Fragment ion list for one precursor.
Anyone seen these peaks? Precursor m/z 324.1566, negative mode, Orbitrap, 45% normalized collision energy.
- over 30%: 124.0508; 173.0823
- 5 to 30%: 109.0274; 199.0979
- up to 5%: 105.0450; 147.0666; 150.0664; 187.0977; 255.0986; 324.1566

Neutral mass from [M-H]-: 324.1566 + 1.0073 = 325.1639 Da.
Mass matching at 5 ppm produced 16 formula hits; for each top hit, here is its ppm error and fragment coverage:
C15H23N3O5 +0.3 ppm, 62%
C9H24N7O4P +3.5 ppm, 71%
C16H19N7O -3.8 ppm, 100%
C16H24FN3OS +4.5 ppm, 62%
With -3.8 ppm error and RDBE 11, C16H19N7O fits the fragments better than the alternatives.
Candidate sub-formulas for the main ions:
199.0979 C11H11N4-, loss of C5H7N3O
173.0823 C9H9N4-, loss of C7H9N3O
124.0508 C5H6N3O-, loss of C11H12N4
Answer: 4-methoxy-6-(4-{6-methyl-5H-pyrrolo[3,2-d]pyrimidin-4-yl}piperazin-1-yl)pyrimidine; C16H19N7O; COc1cc(N2CCN(c3ncnc4cc(C)[nH]c34)CC2)ncn1
